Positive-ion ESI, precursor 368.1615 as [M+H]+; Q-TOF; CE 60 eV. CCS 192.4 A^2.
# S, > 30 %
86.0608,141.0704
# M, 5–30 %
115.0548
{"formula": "C20H21N3O4", "smiles": "COCc1nc(C2COCCN2C(=O)Cc2ccc3ccccc3c2)no1"}
